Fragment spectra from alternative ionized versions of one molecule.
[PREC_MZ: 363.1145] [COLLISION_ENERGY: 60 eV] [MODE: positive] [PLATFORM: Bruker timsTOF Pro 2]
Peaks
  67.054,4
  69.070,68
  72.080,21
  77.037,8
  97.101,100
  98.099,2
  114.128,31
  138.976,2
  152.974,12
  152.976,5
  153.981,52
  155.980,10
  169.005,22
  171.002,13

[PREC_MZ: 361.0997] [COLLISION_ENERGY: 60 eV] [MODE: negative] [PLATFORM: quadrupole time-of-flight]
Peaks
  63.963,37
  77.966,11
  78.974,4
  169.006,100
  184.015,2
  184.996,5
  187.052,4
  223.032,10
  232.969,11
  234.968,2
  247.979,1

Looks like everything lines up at 362.1072 from 363.1145 as [M+H]+, 362.1070 from 361.0997 as [M-H]- neutral.
1. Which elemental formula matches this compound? C15H23ClN2O4S
2. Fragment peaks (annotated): from the [M-H]- precursor, 232.969 C8H6ClO4S-; 169.006 C8H6ClO2-; 78.974 HNO2S-; 77.966 NO2S-; 63.963 O2S-
3. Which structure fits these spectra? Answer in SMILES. COC(=O)c1cc(Cl)cc(S(=O)(=O)NC(C)(CN)CC(C)C)c1
